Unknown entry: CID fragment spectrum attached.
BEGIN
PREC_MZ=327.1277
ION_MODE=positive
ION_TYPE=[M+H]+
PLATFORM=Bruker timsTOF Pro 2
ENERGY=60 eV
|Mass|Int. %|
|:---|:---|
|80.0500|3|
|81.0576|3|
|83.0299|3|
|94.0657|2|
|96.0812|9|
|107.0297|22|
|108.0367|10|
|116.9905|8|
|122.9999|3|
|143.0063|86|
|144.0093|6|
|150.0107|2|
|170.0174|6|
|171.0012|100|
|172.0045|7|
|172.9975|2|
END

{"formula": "C16H20ClFN2O2", "smiles": "Cc1ccc(C(=O)N2CCOC3(CCNCC3)C2)c(F)c1Cl"}
